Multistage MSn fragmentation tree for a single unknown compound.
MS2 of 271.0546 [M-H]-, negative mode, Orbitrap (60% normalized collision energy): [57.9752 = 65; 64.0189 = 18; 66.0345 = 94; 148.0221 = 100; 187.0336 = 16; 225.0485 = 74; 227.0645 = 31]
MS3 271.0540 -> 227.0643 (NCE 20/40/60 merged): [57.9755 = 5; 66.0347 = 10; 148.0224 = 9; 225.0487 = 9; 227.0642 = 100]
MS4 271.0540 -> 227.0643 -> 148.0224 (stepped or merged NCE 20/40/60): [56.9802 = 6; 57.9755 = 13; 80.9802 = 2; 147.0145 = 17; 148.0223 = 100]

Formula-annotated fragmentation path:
C14H11N2O2S- -(CO2)-> C13H11N2S- -(C5H5N)-> C8H6NS-
- Give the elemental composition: C14H12N2O2S
- Resolved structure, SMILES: Cc1cc(C)c2c(-n3cccc3)c(C(=O)O)sc2n1
